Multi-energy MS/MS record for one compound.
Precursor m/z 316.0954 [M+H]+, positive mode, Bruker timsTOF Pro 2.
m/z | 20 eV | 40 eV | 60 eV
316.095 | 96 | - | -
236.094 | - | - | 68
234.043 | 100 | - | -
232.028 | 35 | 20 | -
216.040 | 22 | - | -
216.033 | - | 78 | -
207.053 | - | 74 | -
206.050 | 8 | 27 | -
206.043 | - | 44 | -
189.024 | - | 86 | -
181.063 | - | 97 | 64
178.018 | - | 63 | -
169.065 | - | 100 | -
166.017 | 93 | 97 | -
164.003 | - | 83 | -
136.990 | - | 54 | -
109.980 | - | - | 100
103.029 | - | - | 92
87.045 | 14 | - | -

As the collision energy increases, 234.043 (C11H9ClN3O+) gives way to 109.980 (C5HClN+) as the dominant ion.
Fragments	234.043 C11H9ClN3O+; 232.028 C11H7ClN3O+; 178.018 C8H5ClN3+; 166.017 C7H5ClN3+; 136.990 C6H2ClN2+; 109.980 C5HClN+; 103.029 C6H3N2+
Formula	C15H14ClN5O
Smiles	c1(C#N)cnc(N2CCC(c3nc(C4CC4)no3)C2)c(Cl)c1
